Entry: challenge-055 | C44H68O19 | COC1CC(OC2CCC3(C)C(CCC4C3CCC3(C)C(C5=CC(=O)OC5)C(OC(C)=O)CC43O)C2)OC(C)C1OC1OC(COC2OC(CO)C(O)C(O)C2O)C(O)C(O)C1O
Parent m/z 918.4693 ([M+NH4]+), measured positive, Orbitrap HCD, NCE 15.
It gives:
strong (30-100%): m/z 203.092 [C9H15O5+]	365.144 [C15H25O10+]
medium (5-30%): m/z 171.065 [C8H11O4+]
weak (0-5%): m/z 375.254 [C23H35O4+]
